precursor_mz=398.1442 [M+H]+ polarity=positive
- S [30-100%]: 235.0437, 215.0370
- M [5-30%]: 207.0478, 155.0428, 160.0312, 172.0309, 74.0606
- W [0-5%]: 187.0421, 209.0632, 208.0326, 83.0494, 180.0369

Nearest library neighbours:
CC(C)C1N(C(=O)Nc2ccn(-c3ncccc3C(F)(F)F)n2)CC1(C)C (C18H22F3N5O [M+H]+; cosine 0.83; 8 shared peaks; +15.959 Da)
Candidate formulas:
C19H22ClF2N3O2 (+0.2 ppm), C17H18F3N5O3 (+1.9 ppm), C17H26F3NO2S2 (+3.1 ppm), C13H26F3NO7S (-3.2 ppm); 127 CHNOPSFCl formulas within 10 ppm
Elemental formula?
C17H18F3N5O3
What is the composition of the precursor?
C17H19F3N5O3+
What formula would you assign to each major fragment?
207.0478 C9H5F2N4+; 172.0309 C9H3FN3+; 74.0606 C3H8NO+
Identify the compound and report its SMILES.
O=C(Nc1ccn(-c2ncccc2C(F)(F)F)n1)N1CCOC2(CCOC2)C1
Name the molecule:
N-{1-[3-(trifluoromethyl)pyridin-2-yl]-1H-pyrazol-3-yl}-2,6-dioxa-9-azaspiro[4.5]decane-9-carboxamide
Which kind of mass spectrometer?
Bruker timsTOF Pro 2
Which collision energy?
60 eV
CCS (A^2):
187.6
